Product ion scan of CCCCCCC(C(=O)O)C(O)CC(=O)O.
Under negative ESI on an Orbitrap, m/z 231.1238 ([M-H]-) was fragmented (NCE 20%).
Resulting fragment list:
mz,intensity
41.0032,20
43.0188,46
87.0088,98
127.1129,90
143.1079,94
169.1234,999
231.1232,173
